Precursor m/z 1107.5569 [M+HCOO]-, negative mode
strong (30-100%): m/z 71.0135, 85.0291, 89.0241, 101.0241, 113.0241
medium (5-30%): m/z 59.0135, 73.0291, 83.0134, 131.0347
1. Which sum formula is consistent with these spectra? C52H86O22
2. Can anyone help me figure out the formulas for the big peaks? 101.0241 C4H5O3-, 85.0291 C4H5O2-, 71.0135 C3H3O2-
3. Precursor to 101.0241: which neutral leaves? C49H82O21
4. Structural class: Lipids and lipid-like molecules > Prenol lipids > Triterpenoids
5. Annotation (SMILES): CC1(C)CCC23COC4(CCC5C6(C)CCC(OC7OCC(OC8OC(CO)C(O)C(O)C8OC8OCC(O)C(O)C8O)C(O)C7OC7OC(CO)C(O)C(O)C7O)C(C)(CO)C6CCC5(C)C4(C)CC2O)C3C1
6. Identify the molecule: desglucoanagalloside B
7. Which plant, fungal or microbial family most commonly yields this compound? Primulaceae
8. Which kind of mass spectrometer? Orbitrap ID-X
9. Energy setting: 60% (normalized)
